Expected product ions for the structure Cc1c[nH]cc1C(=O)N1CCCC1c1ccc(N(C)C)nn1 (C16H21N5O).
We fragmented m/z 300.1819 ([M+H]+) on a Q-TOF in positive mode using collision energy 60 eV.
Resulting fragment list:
176.119 : 35 = C10H14N3+, 164.119 : 48 = C9H14N3+, 161.095 : 24, 133.078 : 28 = C8H9N2+, 124.088 : 39 = C6H10N3+, 108.045 : 100 = C6H6NO+
